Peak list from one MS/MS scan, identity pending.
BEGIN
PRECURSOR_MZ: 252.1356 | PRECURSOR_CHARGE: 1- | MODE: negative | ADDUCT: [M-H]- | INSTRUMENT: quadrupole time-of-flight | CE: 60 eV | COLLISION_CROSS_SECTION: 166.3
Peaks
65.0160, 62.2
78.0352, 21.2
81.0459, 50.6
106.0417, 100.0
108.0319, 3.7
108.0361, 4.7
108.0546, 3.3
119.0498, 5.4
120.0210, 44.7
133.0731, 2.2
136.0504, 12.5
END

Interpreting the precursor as [M-H]- gives M = 252.1356 + 1.0073, i.e. 253.1429 Da.
9 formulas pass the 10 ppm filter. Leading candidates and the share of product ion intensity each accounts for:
C12H19N3O3 +0.9 ppm, 98%
C10H24NO4P -5.6 ppm, 86%
C10H16FN7 -8.9 ppm, 98%
Fragments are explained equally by C12H19N3O3 and C10H16FN7; identified formula C12H19N3O3 (+0.9 ppm, RDBE 5).
Given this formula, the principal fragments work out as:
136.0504 C6H6N3O-, loss of C6H12O2
108.0319 C5H4N2O-, loss of C7H14NO2
106.0417 C5H4N3-, loss of C7H14O3
81.0459 C4H5N2-, loss of C8H13NO3
65.0160 C3HN2-, loss of C9H17NO3
Observed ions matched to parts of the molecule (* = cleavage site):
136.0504 *C(*)NC(=O)c1cc(C)n[nH]1
108.0319 *C(=O)c1cc(C)n[nH]1
81.0459 *c1cc(C)n[nH]1
65.0160 *c1cc(*)[nH]n1
Pretty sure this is C(C)(C)(C)C(NC(=O)c1cc(C)n[nH]1)C(=O)OC - formula checks out as C12H19N3O3.
Isomers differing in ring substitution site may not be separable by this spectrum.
